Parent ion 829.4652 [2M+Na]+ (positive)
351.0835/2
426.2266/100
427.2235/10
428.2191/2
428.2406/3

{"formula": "C24H29N5O", "fragments": "426.2266 C24H29N5NaO+", "instrument": "Bruker timsTOF Pro 2", "collision_energy": "40 eV", "ccs": "277.7"}
